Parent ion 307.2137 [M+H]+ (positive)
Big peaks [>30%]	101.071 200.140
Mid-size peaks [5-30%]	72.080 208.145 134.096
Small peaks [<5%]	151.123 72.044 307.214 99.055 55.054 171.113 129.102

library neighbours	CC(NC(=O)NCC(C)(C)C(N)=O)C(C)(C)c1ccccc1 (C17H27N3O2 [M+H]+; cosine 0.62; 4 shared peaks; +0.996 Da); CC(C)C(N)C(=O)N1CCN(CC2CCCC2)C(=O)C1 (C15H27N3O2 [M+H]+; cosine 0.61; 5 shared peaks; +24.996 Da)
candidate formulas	C14H31N2O3P (-2.6 ppm), C16H26N4O2 (+2.8 ppm), C15H31ClN2O2 (-3.2 ppm), C16H34OS2 (+4.3 ppm); 6 CHNOPSFCl formulas within 5 ppm
formula	C16H26N4O2
diagnostic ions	72.080 = valine immonium
smiles	CC(C)C(N)C(=O)NCC(=O)NCCN(C)c1ccccc1
instrument	Orbitrap ID-X
collision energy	NCE 30
